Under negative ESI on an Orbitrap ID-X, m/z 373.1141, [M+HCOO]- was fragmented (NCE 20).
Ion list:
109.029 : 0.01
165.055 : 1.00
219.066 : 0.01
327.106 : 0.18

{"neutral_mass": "328.1158", "precursor_ion": "C16H21O10-", "formula": "C15H20O8", "smiles": "CC(=O)c1c(C)cc(OC2OC(CO)C(O)C(O)C2O)cc1O"}
